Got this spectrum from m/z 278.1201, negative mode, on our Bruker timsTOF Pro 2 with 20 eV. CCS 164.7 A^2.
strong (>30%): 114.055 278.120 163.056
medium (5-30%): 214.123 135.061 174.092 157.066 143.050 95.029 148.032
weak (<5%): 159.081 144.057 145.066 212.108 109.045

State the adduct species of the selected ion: [M-H]-
Empirical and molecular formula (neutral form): C15H18FNO3
Structural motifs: carboxylic acid; amide; benzene ring; aryl fluoride
Proposed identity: 2-{N-cyclopropyl-2-[(2-fluorophenyl)methyl]propanamido}acetic acid
Structure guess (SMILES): CC(Cc1ccccc1F)C(=O)N(CC(=O)O)C1CC1
